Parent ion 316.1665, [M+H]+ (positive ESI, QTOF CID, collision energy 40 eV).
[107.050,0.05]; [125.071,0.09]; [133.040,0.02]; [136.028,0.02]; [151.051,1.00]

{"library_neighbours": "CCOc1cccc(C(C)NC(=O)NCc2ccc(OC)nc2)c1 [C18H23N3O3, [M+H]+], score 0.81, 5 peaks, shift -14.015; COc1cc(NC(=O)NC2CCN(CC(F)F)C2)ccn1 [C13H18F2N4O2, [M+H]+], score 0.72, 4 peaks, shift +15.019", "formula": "C17H21N3O3", "fragments": "151.051 C7H7N2O2+; 125.071 C6H9N2O+; 107.050 C7H7O+", "smiles": "CC(C)Oc1cccc(CNC(=O)Nc2ccc(=O)n(C)c2)c1"}
